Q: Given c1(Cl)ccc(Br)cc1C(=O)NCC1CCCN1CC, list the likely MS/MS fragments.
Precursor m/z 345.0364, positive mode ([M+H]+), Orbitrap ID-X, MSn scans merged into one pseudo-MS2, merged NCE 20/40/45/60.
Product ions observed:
30-100% | 112.112 [C7H14N+] 345.036 [C14H19BrClN2O+]
5-30% | 56.049 [C3H6N+] 58.065 [C3H8N+] 84.081 [C5H10N+] 98.096 [C6H12N+] 109.992 [C6H3Cl+] 216.905 [C7H3BrClO+] 216.916
0-5% | 55.054 [C4H7+] 128.002
